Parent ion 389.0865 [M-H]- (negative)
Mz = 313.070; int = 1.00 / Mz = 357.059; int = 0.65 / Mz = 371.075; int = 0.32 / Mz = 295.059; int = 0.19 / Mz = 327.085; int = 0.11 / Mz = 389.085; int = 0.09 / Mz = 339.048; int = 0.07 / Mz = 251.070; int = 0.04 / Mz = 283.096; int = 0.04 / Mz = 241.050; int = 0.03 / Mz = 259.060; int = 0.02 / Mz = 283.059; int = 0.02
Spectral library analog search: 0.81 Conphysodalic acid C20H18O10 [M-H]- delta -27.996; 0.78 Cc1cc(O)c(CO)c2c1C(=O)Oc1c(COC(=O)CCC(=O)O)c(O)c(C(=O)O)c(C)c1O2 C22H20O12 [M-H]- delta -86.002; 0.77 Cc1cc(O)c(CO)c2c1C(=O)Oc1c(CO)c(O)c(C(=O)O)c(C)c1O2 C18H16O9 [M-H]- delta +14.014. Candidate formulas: C9H19ClF4N4O6 (+2.2 ppm), C13H16F6N4OS (-2.9 ppm), C19H18O9 (-3.3 ppm); 93 CHNOPSFCl formulas within 5 ppm. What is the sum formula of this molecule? C19H18O9. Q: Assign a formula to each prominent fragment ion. 371.075 C19H15O8-; 357.059 C18H13O8-; 339.048 C18H11O7-; 327.085 C18H15O6-; 313.070 C17H13O6-; 295.059 C17H11O5-; 283.096 C17H15O4-. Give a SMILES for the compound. COCc1c(O)c(C(=O)O)c(C)c2c1OC(=O)c1c(C)cc(O)c(CO)c1O2. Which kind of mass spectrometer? Orbitrap ID-X. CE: 20% (normalized).
